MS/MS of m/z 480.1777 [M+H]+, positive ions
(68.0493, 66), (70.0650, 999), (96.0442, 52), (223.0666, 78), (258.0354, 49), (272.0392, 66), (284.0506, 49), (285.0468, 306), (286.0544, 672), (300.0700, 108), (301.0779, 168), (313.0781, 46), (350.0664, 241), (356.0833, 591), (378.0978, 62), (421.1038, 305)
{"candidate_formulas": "C23H25ClF3N5O (+0.9 ppm), C15H32ClFN5O7P (-1.6 ppm), C17H29F4N3O6S (-1.9 ppm), C20H27Cl2N9O (-2.4 ppm), C19H33ClF3NO5S (-3.3 ppm); 132 CHNOPSFCl formulas within 5 ppm", "formula": "C23H25ClF3N5O", "fragments": "421.1038 C20H17ClF3N4O+; 286.0544 C15H10ClFN3+; 70.0650 C4H8N+", "diagnostic_ions": "70.0650 = pyrrolinium (proline/pyrrolidine immonium)", "name": "NVS-PAK1-1", "smiles": "CC(C)NC(=O)N1CCC(N=C2Nc3cc(F)ccc3N(CC(F)F)c3ccc(Cl)cc32)C1", "instrument": "Orbitrap ID-X", "collision_energy": "NCE 60%"}
